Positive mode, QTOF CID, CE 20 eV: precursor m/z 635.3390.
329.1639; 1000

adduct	[2M+Na]+
formula	C17H23FN2O2
precursor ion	C34H46F2N4NaO4+
